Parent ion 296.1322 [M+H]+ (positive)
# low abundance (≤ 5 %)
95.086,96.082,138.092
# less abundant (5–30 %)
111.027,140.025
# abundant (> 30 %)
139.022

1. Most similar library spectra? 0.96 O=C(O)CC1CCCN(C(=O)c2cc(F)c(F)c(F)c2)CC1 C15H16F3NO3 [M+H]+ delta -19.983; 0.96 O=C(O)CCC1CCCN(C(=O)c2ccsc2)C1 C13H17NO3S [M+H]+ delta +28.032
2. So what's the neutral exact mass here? 295.1242
3. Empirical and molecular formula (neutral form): C15H21NO3S
4. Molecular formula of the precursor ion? C15H22NO3S+
5. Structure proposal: Cc1scc(C(=O)N2CCCC(CCC(=O)O)C2)c1C
6. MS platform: Bruker timsTOF Pro 2
7. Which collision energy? 40 eV
8. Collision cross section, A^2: 166.2
